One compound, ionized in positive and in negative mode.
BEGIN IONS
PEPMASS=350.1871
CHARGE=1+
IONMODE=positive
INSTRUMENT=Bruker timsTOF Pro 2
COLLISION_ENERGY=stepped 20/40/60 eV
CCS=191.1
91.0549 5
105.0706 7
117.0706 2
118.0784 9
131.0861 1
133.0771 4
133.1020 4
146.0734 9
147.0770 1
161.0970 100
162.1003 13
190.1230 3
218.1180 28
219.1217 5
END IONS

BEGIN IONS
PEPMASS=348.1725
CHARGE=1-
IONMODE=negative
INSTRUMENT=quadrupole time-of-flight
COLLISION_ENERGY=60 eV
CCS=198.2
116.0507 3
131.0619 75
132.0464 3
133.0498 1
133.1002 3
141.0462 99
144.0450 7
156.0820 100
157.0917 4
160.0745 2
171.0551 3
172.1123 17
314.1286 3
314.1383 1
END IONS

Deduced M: 349.1798 from 350.1871 as [M+H]+; 349.1798 from 348.1725 as [M-H]-.
Formula	C21H23N3O2
Fragments	from the [M+H]+ precursor, 218.1180 C13H16NO2+, 161.0970 C11H13O+, 133.0771 C8H9N2+, 118.0784 C9H10+, 91.0549 C7H7+
Smiles	CC(C)(C)c1ccc(C(=O)NCC(=O)Nc2ccccc2CC#N)cc1
